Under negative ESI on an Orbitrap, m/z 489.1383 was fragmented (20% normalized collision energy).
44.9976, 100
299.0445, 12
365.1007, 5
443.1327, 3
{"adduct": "[M+HCOO]-", "neutral_mass": "444.1407", "formula": "C24H25FO5S", "neutral_losses": "CH2O2 (formic acid from the adduct) to 443.1327", "class": "Organic oxygen compounds > Organooxygen compounds > Carbohydrates and carbohydrate conjugates", "smiles": "Cc1ccc(C2OC(CO)C(O)C(O)C2O)cc1Cc1ccc(-c2ccc(F)cc2)s1", "name": "Canagliflozin"}
